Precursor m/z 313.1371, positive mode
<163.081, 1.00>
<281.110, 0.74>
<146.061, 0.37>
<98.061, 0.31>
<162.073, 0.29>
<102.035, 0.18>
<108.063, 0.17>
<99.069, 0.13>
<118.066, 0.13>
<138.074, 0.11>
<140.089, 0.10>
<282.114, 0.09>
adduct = [M+H]+
candidate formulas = C12H19F3N2O4 (+0.4 ppm), C15H18F2N2O3 (+4.1 ppm), C17H25ClOS (-5.3 ppm), C11H25N2O4PS (+8.2 ppm), C12H20ClF3N4 (-9.7 ppm); 42 CHNOPSFCl formulas within 10 ppm
formula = C15H18F2N2O3
fragments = 281.110 C14H15F2N2O2+; 163.081 C7H11F2NO+; 162.073 C7H10F2NO+; 146.061 C6H9FNO2+; 98.061 C5H8NO+
smiles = COCCN(CC(F)F)C(=O)C(C)Oc1cccc(C#N)c1
instrument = Bruker timsTOF Pro 2
collision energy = stepped 20/40/60 eV
